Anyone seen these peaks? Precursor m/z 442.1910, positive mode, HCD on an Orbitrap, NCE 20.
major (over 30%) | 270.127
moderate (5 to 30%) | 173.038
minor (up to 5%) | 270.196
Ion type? [M+H]+. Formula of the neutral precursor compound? C22H27N5O3S. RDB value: 12. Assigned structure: Cc1nn(C)c(C)c1S(=O)(=O)N1CCC(COc2cc(-c3ccccc3)ncn2)CC1.
